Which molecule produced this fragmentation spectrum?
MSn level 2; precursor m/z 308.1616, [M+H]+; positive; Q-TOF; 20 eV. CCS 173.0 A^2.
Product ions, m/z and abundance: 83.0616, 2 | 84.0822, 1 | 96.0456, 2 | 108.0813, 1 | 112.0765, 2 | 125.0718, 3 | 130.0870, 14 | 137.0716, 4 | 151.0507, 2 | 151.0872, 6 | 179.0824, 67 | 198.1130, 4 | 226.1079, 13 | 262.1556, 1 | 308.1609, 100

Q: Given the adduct [M+H]+, what is the neutral mass? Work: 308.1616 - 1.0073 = 307.1543 Da.
24 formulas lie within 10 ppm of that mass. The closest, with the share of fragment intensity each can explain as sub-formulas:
C15H21N3O4 +3.6 ppm, 95%
C10H22ClN7O2 +6.4 ppm, 32%
C9H22N7O3P +7.0 ppm, 42%
Of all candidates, C15H21N3O4 explains the product ions best (+3.6 ppm, RDBE 7).
Main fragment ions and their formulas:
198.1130 C10H16NO3+, loss of C5H6N2O
179.0824 C9H11N2O2+, loss of C6H11NO2
151.0872 C8H11N2O+, loss of C7H11NO3
137.0716 C7H9N2O+, loss of C8H13NO3
130.0870 C6H12NO2+, loss of C9H10N2O2
Verdict: 1-[4-(3-cyclopropyl-1,2,4-oxadiazol-5-yl)butanoyl]-3-methylpyrrolidine-3-carboxylic acid, formula C15H21N3O4, SMILES CC1(C(=O)O)CCN(C(=O)CCCc2nc(C3CC3)no2)C1.
